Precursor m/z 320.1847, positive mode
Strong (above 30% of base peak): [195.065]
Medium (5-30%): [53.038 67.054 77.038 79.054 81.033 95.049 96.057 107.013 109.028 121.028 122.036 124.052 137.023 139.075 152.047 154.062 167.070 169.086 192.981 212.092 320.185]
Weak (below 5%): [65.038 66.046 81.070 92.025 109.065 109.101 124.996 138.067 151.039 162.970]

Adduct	[M+H]+
Neutral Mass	319.1784
Candidate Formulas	C13H26ClN5O2 (-0.2 ppm), C11H22FN7O3 (+1.9 ppm), C16H27F2NOS (-2.3 ppm), C18H25NO4 (-2.9 ppm), C16H24F3NO2 (+4.7 ppm); 10 CHNOPSFCl formulas within 5 ppm
Formula	C18H25NO4
Diagnostic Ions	77.038 = phenyl
Groups	amide, methoxy, benzene ring
Smiles	COc1cc(C(=O)NCCC2=CCCCC2)cc(OC)c1OC
Instrument	Orbitrap ID-X, MSn scans merged into one pseudo-MS2
Collision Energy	stepped or merged NCE 20/30/40/60
